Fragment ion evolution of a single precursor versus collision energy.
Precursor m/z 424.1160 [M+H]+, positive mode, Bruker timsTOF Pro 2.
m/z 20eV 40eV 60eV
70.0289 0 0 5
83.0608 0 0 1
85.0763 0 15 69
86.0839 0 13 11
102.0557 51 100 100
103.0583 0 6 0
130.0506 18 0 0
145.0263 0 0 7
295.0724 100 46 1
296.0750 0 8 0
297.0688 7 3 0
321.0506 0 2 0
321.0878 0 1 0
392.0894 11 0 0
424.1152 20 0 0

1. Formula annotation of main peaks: 392.0894 C15H17F3N3O4S+, 130.0506 C5H8NO3+, 102.0557 C4H8NO2+, 86.0839 C4H10N2+, 85.0763 C4H9N2+
2. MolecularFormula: C16H20F3N3O5S
3. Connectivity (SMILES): c1cc(C(F)(F)F)cc(S(=O)(=O)N2CCN(C(=O)C(C)NC(=O)OC)CC2)c1
